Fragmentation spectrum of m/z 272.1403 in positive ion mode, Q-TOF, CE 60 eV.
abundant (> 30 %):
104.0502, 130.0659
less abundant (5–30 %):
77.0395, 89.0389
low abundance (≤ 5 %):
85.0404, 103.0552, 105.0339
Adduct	[M+H]+
Formula	C15H17N3O2
Precursor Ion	C15H18N3O2+
Diagnostic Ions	77.0395 = phenyl
Rdbe	9
Name	1-(4-methyl-2-phenyl-1,3-oxazole-5-carbonyl)pyrrolidin-3-amine
Smiles	Cc1nc(-c2ccccc2)oc1C(=O)N1CCC(N)C1
